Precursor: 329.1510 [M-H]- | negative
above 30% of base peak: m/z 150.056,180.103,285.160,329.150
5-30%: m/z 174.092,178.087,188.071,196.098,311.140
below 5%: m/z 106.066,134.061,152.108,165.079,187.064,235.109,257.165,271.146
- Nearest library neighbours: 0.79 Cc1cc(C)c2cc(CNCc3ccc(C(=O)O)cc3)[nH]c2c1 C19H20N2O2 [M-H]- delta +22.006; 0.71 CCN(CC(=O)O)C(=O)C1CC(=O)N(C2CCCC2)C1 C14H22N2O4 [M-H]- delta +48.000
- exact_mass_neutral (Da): 330.1580
- what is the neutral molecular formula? C18H22N2O4
- Top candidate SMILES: O=C(O)CN(C(=O)C1CC(=O)N(C2CCCC2)C1)c1ccccc1
- Instrument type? Bruker timsTOF Pro 2
- Collision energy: 20 eV
- CCS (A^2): 185.3
